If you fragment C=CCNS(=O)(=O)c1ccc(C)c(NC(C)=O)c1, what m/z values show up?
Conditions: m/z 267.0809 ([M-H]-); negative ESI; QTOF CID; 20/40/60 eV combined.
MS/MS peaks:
ion at 63.961, 11.1 (O2S-)
ion at 77.966, 2.8 (NO2S-)
ion at 105.055, 3.1
ion at 147.069, 23.0 (C9H9NO-)
ion at 148.077, 2.4 (C9H10NO-)
ion at 184.032, 2.3 (C7H8N2O2S-)
ion at 193.020, 2.4 (C9H7NO2S-)
ion at 203.119, 11.1
ion at 211.017, 2.5 (C8H7N2O3S-)
ion at 212.033, 2.4
ion at 225.070, 86.7 (C10H13N2O2S-)
ion at 267.080, 100.0 (C12H15N2O3S-)
